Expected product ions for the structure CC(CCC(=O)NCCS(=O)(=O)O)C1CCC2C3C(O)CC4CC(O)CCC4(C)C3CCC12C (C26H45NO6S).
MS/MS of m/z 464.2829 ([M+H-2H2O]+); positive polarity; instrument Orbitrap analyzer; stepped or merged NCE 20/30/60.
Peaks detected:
<peaks>
(81.0695,510) [C6H9+]
(95.0851,503) [C7H11+]
(107.0850,480) [C8H11+]
(126.0214,1000) [C2H8NO3S+]
(201.1631,676) [C15H21+]
(208.0635,520) [C7H14NO4S+]
(215.1790,591) [C16H23+]
(464.2826,511) [C26H42NO4S+]
</peaks>
